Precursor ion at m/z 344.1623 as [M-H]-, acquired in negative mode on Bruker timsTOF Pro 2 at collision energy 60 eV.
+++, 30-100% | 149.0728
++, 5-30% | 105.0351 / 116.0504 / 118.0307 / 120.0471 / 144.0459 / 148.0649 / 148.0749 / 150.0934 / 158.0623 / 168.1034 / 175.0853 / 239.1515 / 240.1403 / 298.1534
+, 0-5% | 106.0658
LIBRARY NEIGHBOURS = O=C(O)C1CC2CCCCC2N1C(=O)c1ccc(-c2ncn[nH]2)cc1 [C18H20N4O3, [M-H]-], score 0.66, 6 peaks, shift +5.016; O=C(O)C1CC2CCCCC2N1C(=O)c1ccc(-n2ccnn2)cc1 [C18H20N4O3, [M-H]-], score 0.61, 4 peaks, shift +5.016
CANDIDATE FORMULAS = C18H29ClFNS (+0.7 ppm), C18H23N3O4 (+2.1 ppm), C14H29ClFNO5 (-6.5 ppm), C15H24F5NO2 (-9.1 ppm); 48 CHNOPSFCl formulas within 10 ppm
FORMULA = C18H23N3O4
SMILES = NC(=O)NCc1ccc(C(=O)N2C(C(=O)O)CC3CCCCC32)cc1
